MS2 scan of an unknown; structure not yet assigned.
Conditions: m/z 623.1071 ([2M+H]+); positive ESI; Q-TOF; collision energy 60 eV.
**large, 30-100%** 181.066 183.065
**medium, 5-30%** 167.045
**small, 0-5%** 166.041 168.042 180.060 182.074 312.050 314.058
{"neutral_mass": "311.0495", "precursor_ion": "C26H29Cl2N6O4S2+", "formula": "C13H14ClN3O2S", "rdbe": "8", "groups": "aniline nitrogen; sulfonamide; benzene ring; imidazole; aryl chloride", "smiles": "O=S(=O)(c1c[nH]cn1)N1CCCCc2cc(Cl)ccc21"}
